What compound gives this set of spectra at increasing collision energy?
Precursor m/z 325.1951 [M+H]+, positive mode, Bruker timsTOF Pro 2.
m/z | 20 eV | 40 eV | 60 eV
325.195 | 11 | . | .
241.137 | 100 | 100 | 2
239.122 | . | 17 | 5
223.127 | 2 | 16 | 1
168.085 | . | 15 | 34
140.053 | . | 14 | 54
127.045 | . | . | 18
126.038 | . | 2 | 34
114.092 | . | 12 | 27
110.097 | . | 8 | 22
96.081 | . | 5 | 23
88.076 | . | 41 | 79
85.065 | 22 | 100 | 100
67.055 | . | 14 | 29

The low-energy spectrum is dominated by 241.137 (C12H21N2OS+), the high-energy spectrum by 85.065 (C5H9O+).
{"fragments": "241.137 C12H21N2OS+; 239.122 C12H19N2OS+; 223.127 C12H19N2S+; 168.085 C9H14NS+; 140.053 C7H10NS+; 127.045 C6H9NS+; 126.038 C6H8NS+; 114.092 C6H12NO+", "formula": "C17H28N2O2S", "smiles": "CCc1csc(C2CCCN(CCOC3CCCCO3)C2)n1"}
